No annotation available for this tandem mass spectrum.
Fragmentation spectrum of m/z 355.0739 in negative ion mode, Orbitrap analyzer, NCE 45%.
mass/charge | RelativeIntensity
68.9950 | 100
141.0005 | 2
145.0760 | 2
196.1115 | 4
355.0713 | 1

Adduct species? [M-H]-. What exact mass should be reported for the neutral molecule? 356.0806. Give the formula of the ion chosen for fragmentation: C16H14F3N2O2S-. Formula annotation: C16H15F3N2O2S. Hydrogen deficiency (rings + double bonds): 9. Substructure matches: aniline nitrogen, sulfonamide, benzene ring, trifluoromethyl. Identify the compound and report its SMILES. CCc1ccccc1NC(=NS(=O)(=O)c1ccccc1)C(F)(F)F.
